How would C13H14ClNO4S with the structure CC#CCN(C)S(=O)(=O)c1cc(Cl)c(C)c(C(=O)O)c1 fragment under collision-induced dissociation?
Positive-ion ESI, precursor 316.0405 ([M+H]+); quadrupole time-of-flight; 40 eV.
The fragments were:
strong [> 30 %] | 169.006 [C8H6ClO2+]
medium [5–30 %] | 77.039 [C6H5+] 113.016 [C6H6Cl+] 141.011 [C7H6ClO+] 197.012
weak [≤ 5 %] | 130.972 154.042 232.967 [C8H6ClO4S+]
